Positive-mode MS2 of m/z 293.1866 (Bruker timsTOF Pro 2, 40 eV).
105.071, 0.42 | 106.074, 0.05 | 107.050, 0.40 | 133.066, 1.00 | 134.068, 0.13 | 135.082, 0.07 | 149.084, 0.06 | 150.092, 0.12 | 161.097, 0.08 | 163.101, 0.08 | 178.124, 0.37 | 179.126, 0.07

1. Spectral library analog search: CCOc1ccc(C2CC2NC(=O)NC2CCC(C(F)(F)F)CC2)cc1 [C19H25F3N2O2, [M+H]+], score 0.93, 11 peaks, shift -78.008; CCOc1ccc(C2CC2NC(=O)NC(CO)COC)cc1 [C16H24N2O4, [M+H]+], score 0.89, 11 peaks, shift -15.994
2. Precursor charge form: [M+H]+
3. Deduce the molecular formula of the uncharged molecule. C16H24N2O3
4. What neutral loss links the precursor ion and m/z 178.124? C5H9NO2
5. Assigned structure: CCOc1ccc(C2CC2NC(=O)NCC(O)CC)cc1
